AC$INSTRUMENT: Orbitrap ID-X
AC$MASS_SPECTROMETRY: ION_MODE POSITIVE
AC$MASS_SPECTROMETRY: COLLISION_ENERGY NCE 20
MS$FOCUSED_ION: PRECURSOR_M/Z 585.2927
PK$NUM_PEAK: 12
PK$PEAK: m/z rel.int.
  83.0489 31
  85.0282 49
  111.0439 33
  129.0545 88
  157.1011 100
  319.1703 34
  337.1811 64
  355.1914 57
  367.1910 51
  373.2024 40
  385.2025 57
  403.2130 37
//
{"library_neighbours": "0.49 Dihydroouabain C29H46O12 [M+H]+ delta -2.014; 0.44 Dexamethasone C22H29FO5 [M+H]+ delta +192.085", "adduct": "[M+H]+", "formula": "C29H44O12", "fragments": "403.2130 C23H31O6+, 385.2025 C23H29O5+, 373.2024 C22H29O5+, 367.1910 C23H27O4+, 355.1914 C22H27O4+, 157.1011 C12H13+, 129.0545 C6H9O3+, 85.0282 C4H5O2+", "np_class": "Terpenoids; Steroids", "name": "ouabain", "smiles": "C(O)C12C(O)CC(OC3OC(C)C(O)C(O)C3O)CC1(O)CCC1C2C(O)CC2(C)C(C3=CC(=O)OC3)CCC12O", "reported_from": "Strophanthus kombe, Strophanthus gratus, Acokanthera schimperi, among others"}
